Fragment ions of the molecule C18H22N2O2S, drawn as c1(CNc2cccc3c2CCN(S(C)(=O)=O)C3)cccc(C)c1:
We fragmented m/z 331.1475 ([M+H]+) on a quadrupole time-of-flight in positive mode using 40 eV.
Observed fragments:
#mz,Relative
77.0400,0.05
79.0557,0.05
103.0553,0.05
105.0708,1.00
145.0770,0.04
146.0845,0.06
147.0922,0.03
159.0927,0.03
207.1053,0.06
225.0703,0.03
236.1450,0.03
Ion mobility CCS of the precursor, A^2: 177.8
